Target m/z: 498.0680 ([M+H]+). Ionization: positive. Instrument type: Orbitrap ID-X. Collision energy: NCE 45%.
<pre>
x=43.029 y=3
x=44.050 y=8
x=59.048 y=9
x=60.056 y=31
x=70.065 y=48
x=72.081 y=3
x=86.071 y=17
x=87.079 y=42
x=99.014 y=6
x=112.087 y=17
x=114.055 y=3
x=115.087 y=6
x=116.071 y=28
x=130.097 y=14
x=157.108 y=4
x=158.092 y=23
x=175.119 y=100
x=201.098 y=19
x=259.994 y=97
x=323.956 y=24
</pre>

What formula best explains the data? C17H19N7O5S3
What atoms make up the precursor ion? C17H20N7O5S3+
Exercise: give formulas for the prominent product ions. 175.119 C6H15N4O2+; 87.079 C3H9N3+; 70.065 C4H8N+
Any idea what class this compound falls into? Amino acids, peptides, and analogues
Elucidated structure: NC(N)=NCCCC(NC(=O)c1sccc1NS(=O)(=O)c1cccc2nsnc12)C(=O)O
